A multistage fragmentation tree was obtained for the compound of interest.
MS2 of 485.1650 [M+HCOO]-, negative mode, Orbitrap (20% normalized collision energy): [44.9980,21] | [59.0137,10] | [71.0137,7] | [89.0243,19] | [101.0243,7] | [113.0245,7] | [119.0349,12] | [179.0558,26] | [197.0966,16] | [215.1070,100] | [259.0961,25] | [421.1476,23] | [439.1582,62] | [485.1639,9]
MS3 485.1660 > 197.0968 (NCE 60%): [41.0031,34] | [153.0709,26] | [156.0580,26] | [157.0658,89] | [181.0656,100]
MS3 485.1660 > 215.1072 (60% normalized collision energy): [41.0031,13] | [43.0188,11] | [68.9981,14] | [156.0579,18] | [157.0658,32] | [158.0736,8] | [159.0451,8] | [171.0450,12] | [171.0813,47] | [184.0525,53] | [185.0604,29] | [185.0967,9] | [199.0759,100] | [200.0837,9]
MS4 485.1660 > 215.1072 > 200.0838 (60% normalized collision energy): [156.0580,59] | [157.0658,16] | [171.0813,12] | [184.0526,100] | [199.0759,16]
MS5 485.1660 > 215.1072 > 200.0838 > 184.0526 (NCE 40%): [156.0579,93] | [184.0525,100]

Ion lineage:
C22H29O12- -(C8H16O11)-> C14H13O-
C22H29O12- -(C8H14O10)-> C14H15O2- -(CH3)-> C13H12O2- -(CH4)-> C12H8O2-
1. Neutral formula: C21H28O10
2. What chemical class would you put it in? Organic oxygen compounds > Organooxygen compounds > Carbohydrates and carbohydrate conjugates
3. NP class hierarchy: Terpenoids / Sesquiterpenoids
4. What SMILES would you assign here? CC1=C2C(=O)C=C(COC3OC(CO)C(O)C(O)C3O)C2C2OC(=O)C(C)C2C(O)C1
5. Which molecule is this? Cichorioside B
6. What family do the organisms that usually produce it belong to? Asteraceae
